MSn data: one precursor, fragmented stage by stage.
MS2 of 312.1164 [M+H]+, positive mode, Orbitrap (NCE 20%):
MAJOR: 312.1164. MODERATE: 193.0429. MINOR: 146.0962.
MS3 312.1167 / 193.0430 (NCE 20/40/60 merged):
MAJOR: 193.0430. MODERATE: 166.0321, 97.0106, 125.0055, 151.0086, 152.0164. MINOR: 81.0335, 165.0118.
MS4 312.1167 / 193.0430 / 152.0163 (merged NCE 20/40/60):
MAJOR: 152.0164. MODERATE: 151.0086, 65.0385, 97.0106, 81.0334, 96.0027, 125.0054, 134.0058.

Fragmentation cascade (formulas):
C17H18N3OS+, minus C8H9N gives C9H9N2OS+, minus C2H3N gives C7H6NOS+
Empirical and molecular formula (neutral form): C17H17N3OS
Give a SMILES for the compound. c1c(O)ccc2nc(N3CCN(c4ccccc4)CC3)sc12
